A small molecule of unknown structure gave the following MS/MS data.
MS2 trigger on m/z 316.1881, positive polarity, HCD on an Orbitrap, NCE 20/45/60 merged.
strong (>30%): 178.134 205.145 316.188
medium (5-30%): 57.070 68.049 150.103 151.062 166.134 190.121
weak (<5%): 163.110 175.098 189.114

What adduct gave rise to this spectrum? [M+H]+. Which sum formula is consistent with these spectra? C15H21N7O. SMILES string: CN(Cc1nnc2n1CCNC2=O)c1ccnc(C(C)(C)C)n1.
